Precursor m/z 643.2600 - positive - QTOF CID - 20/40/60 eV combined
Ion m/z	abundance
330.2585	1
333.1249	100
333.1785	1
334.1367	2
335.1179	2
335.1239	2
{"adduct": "[2M+Na]+", "neutral_mass": "310.1351", "formula": "C15H22N2O3S"}
